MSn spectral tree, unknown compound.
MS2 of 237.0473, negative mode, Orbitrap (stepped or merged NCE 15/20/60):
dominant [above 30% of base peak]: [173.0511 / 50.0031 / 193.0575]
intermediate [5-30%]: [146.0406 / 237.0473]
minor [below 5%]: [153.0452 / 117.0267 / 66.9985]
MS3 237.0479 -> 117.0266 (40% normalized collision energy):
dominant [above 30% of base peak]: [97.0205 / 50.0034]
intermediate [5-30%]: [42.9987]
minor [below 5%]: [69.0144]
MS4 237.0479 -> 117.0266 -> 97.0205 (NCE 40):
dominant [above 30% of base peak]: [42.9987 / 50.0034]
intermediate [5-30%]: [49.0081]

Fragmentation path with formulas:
C11H7F2N2O2- -(C7H4O2)-> C4H3F2N2- -(FH)-> C4H2FN2-
ADDUCT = [M-H]-
FORMULA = C11H8F2N2O2
SMILES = O=C(O)c1cnn(-c2ccccc2)c1C(F)F
